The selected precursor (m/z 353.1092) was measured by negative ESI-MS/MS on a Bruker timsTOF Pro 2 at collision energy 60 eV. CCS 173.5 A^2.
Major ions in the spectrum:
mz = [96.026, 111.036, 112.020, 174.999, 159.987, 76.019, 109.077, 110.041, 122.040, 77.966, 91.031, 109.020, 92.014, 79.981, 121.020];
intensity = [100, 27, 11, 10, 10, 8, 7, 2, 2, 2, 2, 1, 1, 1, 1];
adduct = [M-H]-
fragments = 174.999 C5H4FN2O2S-; 159.987 C5H3FNO2S-; 96.026 C5H3FN-
formula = C15H19FN4O3S
groups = sulfonamide, pyridine, pyrazole, aryl fluoride
name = 5-fluoro-N-[(2R,3S)-2-(1,3,5-trimethyl-1H-pyrazol-4-yl)oxolan-3-yl]pyridine-3-sulfonamide
smiles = Cc1nn(C)c(C)c1C1OCCC1NS(=O)(=O)c1cncc(F)c1
